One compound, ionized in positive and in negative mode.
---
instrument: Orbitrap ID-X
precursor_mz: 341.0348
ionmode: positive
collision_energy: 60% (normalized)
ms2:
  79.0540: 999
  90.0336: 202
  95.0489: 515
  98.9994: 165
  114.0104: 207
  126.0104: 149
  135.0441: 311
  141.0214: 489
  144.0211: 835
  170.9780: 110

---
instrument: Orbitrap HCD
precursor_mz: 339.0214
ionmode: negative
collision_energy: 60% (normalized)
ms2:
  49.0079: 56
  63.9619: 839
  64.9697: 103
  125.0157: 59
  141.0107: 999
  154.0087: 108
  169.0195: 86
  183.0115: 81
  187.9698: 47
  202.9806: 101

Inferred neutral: 340.0275 from 341.0348 as [M+H]+, 340.0287 from 339.0214 as [M-H]-
- Deduce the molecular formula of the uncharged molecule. C14H13ClN2O4S
- Annotated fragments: from the [M-H]- precursor, 183.0115 C8H7O3S-; 64.9697 HO2S-; 63.9619 O2S-
- Structure, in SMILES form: Cc1cc(S(=O)(=O)NCc2cc(Cl)ccn2)ccc1C(=O)O
